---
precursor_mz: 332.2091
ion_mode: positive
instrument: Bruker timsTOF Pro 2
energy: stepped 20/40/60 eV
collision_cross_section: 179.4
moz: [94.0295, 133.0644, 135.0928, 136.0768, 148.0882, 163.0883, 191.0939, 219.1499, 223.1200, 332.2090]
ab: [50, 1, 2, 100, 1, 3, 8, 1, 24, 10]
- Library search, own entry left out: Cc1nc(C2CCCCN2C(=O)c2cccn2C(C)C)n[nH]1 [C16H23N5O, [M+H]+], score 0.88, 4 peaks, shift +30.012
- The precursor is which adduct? [M+H]+
- Monoisotopic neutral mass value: 331.2008
- Possible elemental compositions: C12H28F3N5S (+0.2 ppm), C14H26FN5O3 (-0.4 ppm), C17H25N5O2 (+3.0 ppm), C17H33NOS2 (+4.4 ppm); 16 CHNOPSFCl formulas within 10 ppm
- Formula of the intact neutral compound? C17H25N5O2
- Fragment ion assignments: 223.1200 C10H15N4O2+; 191.0939 C9H11N4O+; 136.0768 C8H10NO+; 94.0295 C5H4NO+
- What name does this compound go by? 2-[3-(methoxymethyl)-1H-1,2,4-triazol-5-yl]-1-[1-(propan-2-yl)-1H-pyrrole-2-carbonyl]piperidine
- Report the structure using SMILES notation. COCc1n[nH]c(C2CCCCN2C(=O)c2cccn2C(C)C)n1
